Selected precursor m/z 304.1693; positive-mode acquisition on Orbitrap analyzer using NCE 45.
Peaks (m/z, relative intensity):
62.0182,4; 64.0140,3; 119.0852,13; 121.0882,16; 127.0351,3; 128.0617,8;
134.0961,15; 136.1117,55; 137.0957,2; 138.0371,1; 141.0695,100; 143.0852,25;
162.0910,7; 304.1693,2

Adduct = [M+H]+
Formula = C21H21NO
Rdbe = 12
Smiles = Cc1cc(C)c(NC(=O)Cc2cccc3ccccc23)c(C)c1
